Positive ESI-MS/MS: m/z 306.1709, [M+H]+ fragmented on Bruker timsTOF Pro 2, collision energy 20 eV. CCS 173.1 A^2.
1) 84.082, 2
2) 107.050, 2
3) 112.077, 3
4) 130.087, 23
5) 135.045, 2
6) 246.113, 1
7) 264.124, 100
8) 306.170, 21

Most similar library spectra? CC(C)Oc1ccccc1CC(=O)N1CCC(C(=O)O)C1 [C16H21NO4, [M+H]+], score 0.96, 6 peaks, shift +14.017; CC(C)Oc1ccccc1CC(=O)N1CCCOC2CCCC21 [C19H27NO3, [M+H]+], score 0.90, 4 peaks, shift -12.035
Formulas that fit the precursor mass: C10H20F5N5 (-0.9 ppm), C18H19N5 (-1.4 ppm), C17H23NO4 (+3.0 ppm), C17H24ClN3 (-7.4 ppm); 18 CHNOPSFCl formulas within 10 ppm
Chemical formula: C17H23NO4
Major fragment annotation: 264.124 C14H18NO4+, 130.087 C6H12NO2+
Translate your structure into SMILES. CC(C)Oc1ccccc1CC(=O)N1CCC(C)(C(=O)O)C1
